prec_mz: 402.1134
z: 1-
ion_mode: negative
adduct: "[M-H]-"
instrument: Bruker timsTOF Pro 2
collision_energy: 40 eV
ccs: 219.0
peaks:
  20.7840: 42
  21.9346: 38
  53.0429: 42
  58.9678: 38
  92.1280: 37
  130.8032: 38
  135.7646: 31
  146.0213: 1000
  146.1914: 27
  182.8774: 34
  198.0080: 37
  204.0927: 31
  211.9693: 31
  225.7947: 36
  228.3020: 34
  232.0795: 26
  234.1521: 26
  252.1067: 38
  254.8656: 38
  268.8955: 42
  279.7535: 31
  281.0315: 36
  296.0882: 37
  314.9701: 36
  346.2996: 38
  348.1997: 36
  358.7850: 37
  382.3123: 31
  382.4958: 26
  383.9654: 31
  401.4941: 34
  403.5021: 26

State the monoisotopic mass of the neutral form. 403.1202
Formulas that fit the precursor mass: C19H21N3O5S (+1.2 ppm), C10H21ClF2N9O2P (-1.4 ppm), C13H23F2N3O7S (-4.5 ppm); 158 CHNOPSFCl formulas within 10 ppm
Formula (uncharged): C19H21N3O5S
What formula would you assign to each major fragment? 296.0882 C16H14N3OS-
Q: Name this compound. 5,7-dimethoxy-N-[1-(3-sulfamoylphenyl)ethyl]-1H-indole-2-carboxamide
Which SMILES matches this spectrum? COc1cc(OC)c2[nH]c(C(=O)NC(C)c3cccc(S(N)(=O)=O)c3)cc2c1
